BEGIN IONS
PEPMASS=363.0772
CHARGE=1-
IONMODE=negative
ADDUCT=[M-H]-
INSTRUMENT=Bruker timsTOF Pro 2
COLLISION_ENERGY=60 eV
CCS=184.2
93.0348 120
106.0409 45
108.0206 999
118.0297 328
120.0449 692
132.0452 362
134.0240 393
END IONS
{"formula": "C15H16N4O5S", "smiles": "CS(=O)(=O)CCn1ccc(NC(=O)Cn2c(=O)oc3ccccc32)n1"}
